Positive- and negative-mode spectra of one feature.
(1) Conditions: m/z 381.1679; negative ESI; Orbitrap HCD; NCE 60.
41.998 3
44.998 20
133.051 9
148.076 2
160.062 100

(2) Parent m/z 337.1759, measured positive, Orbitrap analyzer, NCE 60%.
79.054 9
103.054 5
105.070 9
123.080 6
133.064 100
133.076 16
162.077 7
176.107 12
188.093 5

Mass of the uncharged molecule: 336.1697 from 381.1679 as [M+HCOO]-; 336.1686 from 337.1759 as [M+H]+.
- Chemical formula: C18H20N6O
- Label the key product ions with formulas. from the [M+H]+ precursor, 176.107 C11H14NO+; 133.076 C8H9N2+; 133.064 C9H9O+; 105.070 C8H9+; 79.054 C6H7+
- Give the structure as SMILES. CCc1ccc(C(=O)NCCNc2cc(-n3cccn3)ncn2)cc1
